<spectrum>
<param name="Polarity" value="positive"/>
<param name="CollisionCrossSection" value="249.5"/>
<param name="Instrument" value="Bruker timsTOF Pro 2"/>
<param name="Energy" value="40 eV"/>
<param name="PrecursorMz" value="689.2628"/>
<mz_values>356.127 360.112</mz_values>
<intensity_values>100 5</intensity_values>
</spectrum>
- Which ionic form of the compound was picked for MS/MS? [2M+Na]+
- Deduce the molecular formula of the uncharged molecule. C21H19NO3
- What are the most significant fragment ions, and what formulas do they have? 356.127 C21H19NNaO3+
